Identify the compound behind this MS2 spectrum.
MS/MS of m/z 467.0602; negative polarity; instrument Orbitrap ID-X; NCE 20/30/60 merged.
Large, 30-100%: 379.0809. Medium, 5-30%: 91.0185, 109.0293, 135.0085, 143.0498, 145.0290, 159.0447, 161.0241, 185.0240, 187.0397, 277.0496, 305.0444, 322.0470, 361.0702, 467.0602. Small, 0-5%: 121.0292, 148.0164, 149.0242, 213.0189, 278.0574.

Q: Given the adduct [M-H]-, what is the neutral mass? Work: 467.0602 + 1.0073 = 468.0675 Da.
Formula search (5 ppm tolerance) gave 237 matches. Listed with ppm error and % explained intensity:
C20H16N6O4S2 +0.1 ppm, 100%
C22H19F3O4S2 -0.4 ppm, 100%
C23H16O11 -3.8 ppm, 100%
Parsimony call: C23H16O11 (-3.8 ppm, RDBE 16) beats C20H16N6O4S2, which covers the fragments equally but needs more heteroatom kinds.
Fragment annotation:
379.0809 C21H15O7-, loss of C2O4
361.0702 C21H13O6-, loss of C2H2O5
213.0189 C12H5O4-, loss of C11H10O7
187.0397 C11H7O3-, loss of C12H8O8
185.0240 C11H5O3-, loss of C12H10O8
161.0241 C9H5O3-, loss of C14H10O8
159.0447 C10H7O2-, loss of C13H8O9
145.0290 C9H5O2-, loss of C14H10O9
Substructures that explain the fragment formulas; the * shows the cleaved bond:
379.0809 *c1cc(=O)c2c(OCC(O)COc3cccc4oc(*)cc(=O)c34)cccc2o1
Into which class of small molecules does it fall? Organoheterocyclic compounds > Benzopyrans > 1-benzopyrans
What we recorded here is cromolyn, with formula C23H16O11 and SMILES O=C(O)c1cc(=O)c2c(OCC(O)COc3cccc4oc(C(=O)O)cc(=O)c34)cccc2o1.
